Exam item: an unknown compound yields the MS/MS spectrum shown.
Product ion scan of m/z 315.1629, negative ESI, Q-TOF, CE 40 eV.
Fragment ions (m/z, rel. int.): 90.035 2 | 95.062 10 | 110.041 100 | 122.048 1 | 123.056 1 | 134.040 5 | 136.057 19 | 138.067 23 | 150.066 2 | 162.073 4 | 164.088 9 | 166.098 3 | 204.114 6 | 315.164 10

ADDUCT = [M-H]-
NEUTRAL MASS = 316.1699
PRECURSOR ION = C17H20FN4O-
FRAGMENTS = 204.114 C11H14N3O-; 164.088 C10H11FN-; 162.073 C10H9FN-; 138.067 C6H8N3O-; 136.057 C8H7FN-; 134.040 C8H5FN-; 110.041 C6H5FN-; 95.062 C5H7N2-
FORMULA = C17H21FN4O
RDBE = 9
GROUPS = amide; aniline nitrogen; benzene ring; piperidine; pyrazole; aryl fluoride
SMILES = Cc1[nH]nc(C(=O)N2CCC(Nc3ccc(F)cc3)CC2)c1C
